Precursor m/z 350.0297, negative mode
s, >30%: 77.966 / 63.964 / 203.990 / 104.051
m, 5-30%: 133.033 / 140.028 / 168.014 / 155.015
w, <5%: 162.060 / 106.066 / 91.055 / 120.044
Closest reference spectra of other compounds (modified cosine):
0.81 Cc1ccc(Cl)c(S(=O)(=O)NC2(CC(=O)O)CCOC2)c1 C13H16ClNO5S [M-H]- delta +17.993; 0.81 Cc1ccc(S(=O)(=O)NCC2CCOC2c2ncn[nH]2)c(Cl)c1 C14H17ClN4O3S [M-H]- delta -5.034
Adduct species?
[M-H]-
Calculate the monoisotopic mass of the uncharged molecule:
351.0366
Candidate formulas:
C13H18ClNO4S2 (+1.1 ppm), C19H13NO2S2 (-5.1 ppm), C10H15FN5O2PS2 (-5.4 ppm), C17H7F2N5S (-5.8 ppm), C13H15ClFNO5S (+7.5 ppm); 115 CHNOPSFCl formulas within 10 ppm
Deduce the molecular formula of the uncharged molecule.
C13H18ClNO4S2
Functional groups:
sulfone, sulfonamide, benzene ring, aryl chloride
Chemical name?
2-chloro-N-[(1,1-dioxo-1lambda6-thian-3-yl)methyl]-4-methylbenzene-1-sulfonamide
Which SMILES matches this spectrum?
Cc1ccc(S(=O)(=O)NCC2CCCS(=O)(=O)C2)c(Cl)c1
Instrument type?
Bruker timsTOF Pro 2
CE:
60 eV
CCS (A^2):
177.9
